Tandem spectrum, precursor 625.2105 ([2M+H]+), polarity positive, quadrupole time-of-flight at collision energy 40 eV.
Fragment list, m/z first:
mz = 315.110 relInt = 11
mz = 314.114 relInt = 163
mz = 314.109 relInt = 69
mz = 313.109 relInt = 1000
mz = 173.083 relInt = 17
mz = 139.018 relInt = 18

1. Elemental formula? C16H13FN4O2
2. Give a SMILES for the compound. Cn1cnc(-c2ccc(NC(=O)c3ccc(O)cc3F)cc2)n1
